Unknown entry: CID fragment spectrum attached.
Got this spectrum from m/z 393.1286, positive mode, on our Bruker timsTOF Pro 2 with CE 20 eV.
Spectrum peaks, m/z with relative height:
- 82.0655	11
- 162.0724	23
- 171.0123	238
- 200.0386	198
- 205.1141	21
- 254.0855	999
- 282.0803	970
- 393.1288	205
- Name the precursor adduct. [M+H]+
- So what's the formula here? C19H21FN2O4S
- Substructures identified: amide, methoxy, sulfonamide, benzene ring, piperidine, aryl fluoride
- Assigned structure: COc1ccc(S(=O)(=O)N2CCC(C(=O)Nc3ccc(F)cc3)CC2)cc1
